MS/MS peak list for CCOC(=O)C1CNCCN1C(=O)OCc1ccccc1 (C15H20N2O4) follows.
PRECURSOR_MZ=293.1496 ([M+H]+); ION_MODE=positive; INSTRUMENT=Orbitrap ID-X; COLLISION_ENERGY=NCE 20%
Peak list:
m=91.054 i=100
m=157.097 i=6
m=175.123 i=22
m=219.113 i=4
m=249.160 i=23
m=293.150 i=5
